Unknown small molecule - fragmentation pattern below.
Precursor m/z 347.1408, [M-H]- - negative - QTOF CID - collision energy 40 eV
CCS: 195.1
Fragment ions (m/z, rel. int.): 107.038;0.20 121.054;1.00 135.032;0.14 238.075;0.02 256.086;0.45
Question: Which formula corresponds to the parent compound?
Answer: C21H20N2O3
Question: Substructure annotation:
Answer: amide, benzene ring, pyridine
Question: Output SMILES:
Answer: Cc1ccc(C(=O)Nc2ccc(OCc3ccccc3)cc2C)c(=O)[nH]1
